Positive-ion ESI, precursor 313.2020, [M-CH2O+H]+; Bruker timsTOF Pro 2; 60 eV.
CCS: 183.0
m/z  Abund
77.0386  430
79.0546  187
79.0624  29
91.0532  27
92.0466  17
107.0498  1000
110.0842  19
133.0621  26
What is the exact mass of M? 342.2056. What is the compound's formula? C19H26N4O2. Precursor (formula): C18H25N4O+. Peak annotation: 107.0498 C7H7O+; 79.0546 C6H7+; 77.0386 C6H5+. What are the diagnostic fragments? 91.0532 = benzyl/tropylium, 77.0386 = phenyl. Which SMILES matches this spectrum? COC1CN(Cc2cccc(OC3CCCC3)c2)CC1c1c[nH]nn1.
